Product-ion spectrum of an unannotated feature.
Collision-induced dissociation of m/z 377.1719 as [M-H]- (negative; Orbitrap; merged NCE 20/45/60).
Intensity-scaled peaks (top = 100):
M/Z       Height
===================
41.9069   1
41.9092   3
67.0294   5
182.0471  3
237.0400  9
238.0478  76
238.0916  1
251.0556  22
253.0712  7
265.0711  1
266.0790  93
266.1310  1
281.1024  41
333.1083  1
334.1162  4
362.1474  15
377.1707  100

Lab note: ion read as [M-H]-, so M = 377.1719 + 1.0073 = 378.1792 Da.
Mass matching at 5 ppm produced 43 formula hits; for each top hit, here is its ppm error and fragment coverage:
C20H30N2OS2 -2.1 ppm, 98%
C16H27FN2O7 -2.8 ppm, 98%
C20H22N6O2 -3.3 ppm, 98%
Candidate C20H22N6O2 preferred (-3.3 ppm, RDBE 13); candidates such as C20H30N2OS2 achieve the same coverage only with more heteroatom kinds.
Going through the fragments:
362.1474 C19H18N6O2-, loss of a methyl radical (CH3)
334.1162 C17H14N6O2-, loss of C3H7
281.1024 C15H13N4O2-, loss of C5H8N2
266.0790 C14H10N4O2-, loss of C6H11N2
253.0712 C13H9N4O2-, loss of C7H12N2
251.0556 C13H7N4O2-, loss of C7H14N2
67.0294 C3H3N2-, loss of C17H18N4O2
Compound: 1-ethyl-N-[3-(1-ethyl-4-methoxy-1H-indol-2-yl)-1H-pyrazol-5-yl]-1H-pyrazole-5-carboxamide. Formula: C20H22N6O2. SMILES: CCn1nccc1C(=O)Nc1cc(-c2cc3c(OC)cccc3n2CC)[nH]n1.
